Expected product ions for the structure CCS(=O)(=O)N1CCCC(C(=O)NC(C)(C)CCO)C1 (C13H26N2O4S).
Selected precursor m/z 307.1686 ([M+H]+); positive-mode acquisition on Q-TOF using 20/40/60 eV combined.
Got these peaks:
Intense (over 30%) at m/z 84.081	176.075	204.070	221.096.
Moderate (5 to 30%) at m/z 122.028	222.094	289.159	307.169.
Faint (up to 5%) at m/z 82.066	83.074	112.113	203.086.
Ion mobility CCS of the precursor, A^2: 166.6
